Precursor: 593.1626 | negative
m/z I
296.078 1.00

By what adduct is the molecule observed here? [2M-H]-. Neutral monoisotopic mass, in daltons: 297.0846. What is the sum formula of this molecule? C11H17F2NO4S. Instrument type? Bruker timsTOF Pro 2. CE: 20 eV. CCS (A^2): 220.7.
